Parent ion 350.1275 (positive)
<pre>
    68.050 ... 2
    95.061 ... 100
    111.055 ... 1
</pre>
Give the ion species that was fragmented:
[M+H]+
Candidate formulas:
C18H15F4N3 (0.0 ppm), C13H21F2N5S2 (-1.2 ppm), C17H20ClN3O3 (+2.6 ppm), C9H25Cl2N7OS (-4.6 ppm), C11H21F2NO9 (+5.1 ppm); 81 CHNOPSFCl formulas within 10 ppm
Assigned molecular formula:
C17H20ClN3O3
SMILES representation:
c1(OC)ccc(Cl)c2c1N(C(=O)COCc1ccnn1C)CCC2
Instrument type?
Bruker timsTOF Pro 2
CE:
60 eV
CCS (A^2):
185.0
